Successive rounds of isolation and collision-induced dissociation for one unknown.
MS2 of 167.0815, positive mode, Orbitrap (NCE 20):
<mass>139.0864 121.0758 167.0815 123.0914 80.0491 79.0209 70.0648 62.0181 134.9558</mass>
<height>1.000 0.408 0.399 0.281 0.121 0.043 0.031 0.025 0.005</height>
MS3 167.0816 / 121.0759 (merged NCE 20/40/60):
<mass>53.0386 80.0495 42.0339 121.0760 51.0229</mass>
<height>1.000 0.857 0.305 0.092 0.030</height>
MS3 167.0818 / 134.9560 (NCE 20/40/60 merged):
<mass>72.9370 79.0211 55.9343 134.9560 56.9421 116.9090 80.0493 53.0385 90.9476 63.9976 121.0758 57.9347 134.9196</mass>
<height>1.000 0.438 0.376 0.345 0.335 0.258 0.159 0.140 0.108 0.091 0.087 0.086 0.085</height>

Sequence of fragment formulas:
C8H11N2O2+, minus CH2O2 gives C7H9N2+
Question: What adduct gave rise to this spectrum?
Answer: [M+H]+
Question: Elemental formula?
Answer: C8H10N2O2
Question: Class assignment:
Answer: Organoheterocyclic compounds / Diazines
Question: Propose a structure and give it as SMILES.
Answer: Cc1nc(C)c(C(=O)O)nc1C
